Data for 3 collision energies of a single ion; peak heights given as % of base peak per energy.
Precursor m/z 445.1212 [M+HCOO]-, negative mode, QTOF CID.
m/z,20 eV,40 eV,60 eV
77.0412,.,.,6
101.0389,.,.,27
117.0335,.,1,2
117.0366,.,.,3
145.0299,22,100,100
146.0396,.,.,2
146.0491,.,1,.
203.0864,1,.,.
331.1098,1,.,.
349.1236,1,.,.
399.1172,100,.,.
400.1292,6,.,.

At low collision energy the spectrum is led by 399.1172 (C21H17F2N2O4-); at high energy, 145.0299 (C9H5O2-) takes over.
1. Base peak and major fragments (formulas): 399.1172 C21H17F2N2O4-; 145.0299 C9H5O2-; 101.0389 C8H5-
2. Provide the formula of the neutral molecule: C21H18F2N2O4
3. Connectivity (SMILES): O=C(NC1CCN(c2ccccc2OC(F)F)C1)c1cc(=O)c2ccccc2o1
